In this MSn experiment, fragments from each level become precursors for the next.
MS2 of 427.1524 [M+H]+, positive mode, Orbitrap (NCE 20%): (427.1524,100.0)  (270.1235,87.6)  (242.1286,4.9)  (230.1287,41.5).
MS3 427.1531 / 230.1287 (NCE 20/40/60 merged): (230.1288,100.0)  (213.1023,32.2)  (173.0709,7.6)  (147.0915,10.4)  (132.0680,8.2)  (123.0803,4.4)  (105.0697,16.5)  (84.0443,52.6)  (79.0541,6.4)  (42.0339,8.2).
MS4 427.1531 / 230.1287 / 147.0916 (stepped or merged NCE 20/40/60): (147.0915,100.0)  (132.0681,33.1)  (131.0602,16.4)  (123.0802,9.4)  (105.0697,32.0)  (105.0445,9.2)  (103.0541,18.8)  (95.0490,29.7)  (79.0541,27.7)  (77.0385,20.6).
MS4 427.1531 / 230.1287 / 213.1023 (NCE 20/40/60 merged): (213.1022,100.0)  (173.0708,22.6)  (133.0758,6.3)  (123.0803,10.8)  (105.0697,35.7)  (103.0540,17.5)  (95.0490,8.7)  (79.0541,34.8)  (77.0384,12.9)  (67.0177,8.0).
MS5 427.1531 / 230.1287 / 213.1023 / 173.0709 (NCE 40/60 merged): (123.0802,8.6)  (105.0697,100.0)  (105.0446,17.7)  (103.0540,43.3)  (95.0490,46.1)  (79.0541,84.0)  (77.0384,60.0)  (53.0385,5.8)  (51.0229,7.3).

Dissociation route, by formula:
C22H24ClN4O3+, minus C9H8ClNO2 gives C13H16N3O+, minus H3N gives C13H13N2O+, minus C3H4 gives C10H9N2O+
Formula	C22H23ClN4O3
Smiles	COc1ccc(NC(=O)Cn2c(Nc3cc(C)cc(C)c3)nc(C)cc2=O)cc1Cl
